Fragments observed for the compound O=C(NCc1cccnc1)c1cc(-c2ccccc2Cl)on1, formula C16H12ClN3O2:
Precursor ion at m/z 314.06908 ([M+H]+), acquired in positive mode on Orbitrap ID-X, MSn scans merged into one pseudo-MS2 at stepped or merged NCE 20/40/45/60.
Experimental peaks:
DOMINANT (> 30 %): 92.04917 [C6H6N+],135.05502 [C7H7N2O+],314.06915 [C16H13ClN3O2+]
INTERMEDIATE (5–30 %): 65.03845,93.05710 [C6H7N+],138.99421
MINOR (≤ 5 %): 75.02280 [C6H3+],107.06005 [C6H7N2+],110.05967
